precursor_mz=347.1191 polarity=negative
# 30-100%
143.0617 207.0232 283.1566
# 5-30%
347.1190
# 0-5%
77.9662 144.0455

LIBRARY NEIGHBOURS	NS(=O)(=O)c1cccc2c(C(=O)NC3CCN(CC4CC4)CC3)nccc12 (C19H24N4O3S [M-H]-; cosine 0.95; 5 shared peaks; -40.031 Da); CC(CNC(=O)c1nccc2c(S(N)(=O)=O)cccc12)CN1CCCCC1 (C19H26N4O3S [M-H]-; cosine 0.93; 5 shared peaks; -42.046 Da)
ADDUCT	[M-H]-
FORMULA	C16H20N4O3S
FRAGMENTS	207.0232 C9H7N2O2S-; 143.0617 C9H7N2-; 77.9662 NO2S-
GROUPS	amide; tertiary amine; sulfonamide; benzene ring; pyridine; piperidine
SMILES	C1CN(C)CCC1NC(=O)c1nccc2c(S(N)(=O)=O)cccc12
INSTRUMENT	Bruker timsTOF Pro 2
COLLISION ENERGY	40 eV
CCS	192.3
